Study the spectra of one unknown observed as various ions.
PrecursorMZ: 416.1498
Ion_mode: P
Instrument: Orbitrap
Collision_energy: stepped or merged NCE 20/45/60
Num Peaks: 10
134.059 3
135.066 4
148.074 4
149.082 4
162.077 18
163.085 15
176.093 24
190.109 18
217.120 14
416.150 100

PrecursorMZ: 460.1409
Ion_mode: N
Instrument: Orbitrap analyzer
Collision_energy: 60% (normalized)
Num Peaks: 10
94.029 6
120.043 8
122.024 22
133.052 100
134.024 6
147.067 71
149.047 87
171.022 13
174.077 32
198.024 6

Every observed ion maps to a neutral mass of 415.1425 from 416.1498 as [M+H]+; 415.1427 from 460.1409 as [M+HCOO]-.
Q: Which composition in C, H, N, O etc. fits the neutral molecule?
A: C18H21N7O3S
Q: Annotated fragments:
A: from the [M+HCOO]- precursor, 198.024 C8H8NO3S-; 133.052 C6H5N4-; 120.043 C5H4N4-
Q: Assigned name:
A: N-{4-[(4-{3-METHYL-[1,2,4]TRIAZOLO[4,3-B]PYRIDAZIN-7-YL}PIPERAZIN-1-YL)SULFONYL]PHENYL}ACETAMIDE
Q: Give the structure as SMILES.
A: Cc1nnc2cc(N3CCN(S(=O)(=O)c4ccc(NC(C)=O)cc4)CC3)cnn12
